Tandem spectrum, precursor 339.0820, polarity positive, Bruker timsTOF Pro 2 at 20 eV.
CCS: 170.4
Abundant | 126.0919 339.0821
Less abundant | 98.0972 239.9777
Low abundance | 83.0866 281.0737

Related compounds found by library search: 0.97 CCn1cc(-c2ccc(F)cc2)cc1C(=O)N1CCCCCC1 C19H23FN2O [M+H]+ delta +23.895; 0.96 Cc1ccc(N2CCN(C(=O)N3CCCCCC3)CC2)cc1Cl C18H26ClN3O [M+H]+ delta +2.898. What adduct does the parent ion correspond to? [M+H]+. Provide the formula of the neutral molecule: C14H19BrN4O. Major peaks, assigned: 239.9777 C8H7BrN3O+, 126.0919 C7H12NO+, 98.0972 C6H12N+. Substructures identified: urea; piperidine; pyrimidine; aryl bromide. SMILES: CC1CCCCN1C(=O)N1CC(c2ncc(Br)cn2)C1.
